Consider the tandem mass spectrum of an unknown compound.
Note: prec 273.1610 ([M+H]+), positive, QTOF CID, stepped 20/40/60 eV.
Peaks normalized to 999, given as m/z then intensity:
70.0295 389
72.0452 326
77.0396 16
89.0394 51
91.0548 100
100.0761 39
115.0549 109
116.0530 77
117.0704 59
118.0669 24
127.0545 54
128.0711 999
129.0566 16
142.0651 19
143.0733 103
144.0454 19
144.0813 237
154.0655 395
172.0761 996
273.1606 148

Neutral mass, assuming [M+H]+: 273.1610 - 1.0073 = 272.1537 Da.
15 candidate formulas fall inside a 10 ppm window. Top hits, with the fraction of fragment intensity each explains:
C13H21FN2O3 +0.4 ppm, 29%
C7H22FN6O2P +4.2 ppm, 49%
C16H20N2O2 +4.6 ppm, 79%
C11H21ClN6 +7.7 ppm, 28%
C13H24N2O2S -7.8 ppm, 30%
C16H20N2O2 explains the most fragment signal, so it is taken as the formula (+4.6 ppm, 8 rings plus double bonds).
Fragments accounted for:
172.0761 C11H10NO+, loss of C5H11NO
154.0655 C11H8N+, loss of C5H13NO2
144.0813 C10H10N+, loss of C6H11NO2
128.0711 C6H10NO2+, loss of C10H11N
115.0549 C9H7+, loss of C7H14N2O2
72.0452 C3H6NO+, loss of C13H15NO
70.0295 C3H4NO+, loss of C13H17NO
Best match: CCn1c(C(=O)N2CCOCC2C)cc2ccccc21 [C16H20N2O2]
